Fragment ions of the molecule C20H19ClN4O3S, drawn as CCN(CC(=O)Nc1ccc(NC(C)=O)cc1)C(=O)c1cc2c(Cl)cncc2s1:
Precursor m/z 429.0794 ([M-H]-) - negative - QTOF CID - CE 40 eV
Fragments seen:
149.072	41	C8H9N2O-
167.968	999	C7H3ClNS-
175.051	31	C9H7N2O2-
181.983	39
218.093	80	C11H12N3O2-
223.981	46
231.066	323
260.105	240	C13H14N3O3-
